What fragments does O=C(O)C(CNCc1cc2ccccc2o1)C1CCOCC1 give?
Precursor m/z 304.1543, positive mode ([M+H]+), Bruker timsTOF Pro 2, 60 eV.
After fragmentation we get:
131.0497 = 100 C9H7O+; 105.0339 = 4 C7H5O+; 103.0548 = 21 C8H7+; 102.0471 = 3 C8H6+; 77.0393 = 25 C6H5+
